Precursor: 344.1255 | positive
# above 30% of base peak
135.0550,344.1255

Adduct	[M+Na]+
Formula	C20H19NO3
Instrument	Orbitrap ID-X
Collision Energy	NCE 30%
